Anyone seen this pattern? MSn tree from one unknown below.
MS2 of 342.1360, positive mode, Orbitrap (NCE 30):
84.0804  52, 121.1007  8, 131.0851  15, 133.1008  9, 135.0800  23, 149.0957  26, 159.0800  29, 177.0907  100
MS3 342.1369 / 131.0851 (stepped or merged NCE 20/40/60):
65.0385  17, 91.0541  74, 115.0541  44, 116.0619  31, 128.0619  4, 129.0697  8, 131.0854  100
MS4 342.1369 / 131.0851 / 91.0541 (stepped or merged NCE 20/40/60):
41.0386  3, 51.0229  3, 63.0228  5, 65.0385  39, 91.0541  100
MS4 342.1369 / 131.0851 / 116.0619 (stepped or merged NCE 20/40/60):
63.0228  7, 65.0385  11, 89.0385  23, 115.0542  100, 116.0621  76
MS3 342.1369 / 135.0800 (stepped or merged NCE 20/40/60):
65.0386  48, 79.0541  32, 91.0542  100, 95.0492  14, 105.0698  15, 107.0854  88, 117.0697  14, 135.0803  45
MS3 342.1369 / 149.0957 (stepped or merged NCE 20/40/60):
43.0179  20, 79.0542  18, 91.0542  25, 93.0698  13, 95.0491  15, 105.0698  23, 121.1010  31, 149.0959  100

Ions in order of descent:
C16H24NO5S+, minus C6H13NO5S gives C10H11+, minus C3H4 gives C7H7+
C16H24NO5S+, minus C6H13NO5S gives C10H11+, minus CH3 gives C9H8+
C16H24NO5S+, minus C7H13NO4S gives C9H11O+
C16H24NO5S+, minus C6H11NO4S gives C10H13O+
Adduct	[M+H]+
Formula	C16H23NO5S
Smiles	Cc1cc(C)c(S(=O)(=O)N(C)C2CCOC2)c(C)c1CC(=O)O
